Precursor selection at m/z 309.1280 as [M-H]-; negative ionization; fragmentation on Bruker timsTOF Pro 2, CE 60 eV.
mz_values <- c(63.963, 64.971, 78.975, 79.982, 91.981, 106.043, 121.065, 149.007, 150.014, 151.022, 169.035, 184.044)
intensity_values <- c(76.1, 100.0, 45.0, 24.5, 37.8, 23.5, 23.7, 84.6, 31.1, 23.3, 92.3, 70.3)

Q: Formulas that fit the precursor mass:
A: C13H16F2N6O (-0.3 ppm), C15H22N2O3S (+0.5 ppm), C13H24FO5P (+2.4 ppm), C12H20F6O2 (-4.7 ppm), C11H24ClN4O2P (+8.8 ppm); 37 CHNOPSFCl formulas within 10 ppm
Q: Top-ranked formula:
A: C15H22N2O3S
Q: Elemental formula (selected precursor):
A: C15H21N2O3S-
Q: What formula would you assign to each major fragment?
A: 184.044 C8H10NO2S-, 169.035 C8H9O2S-, 150.014 C8H6OS-, 149.007 C8H5OS-, 91.981 CH2NO2S-, 78.975 HNO2S-, 64.971 HO2S-, 63.963 O2S-
Q: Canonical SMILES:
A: N1(C(C)=O)CCC(CNS(=O)(=O)c2ccccc2CC)C1
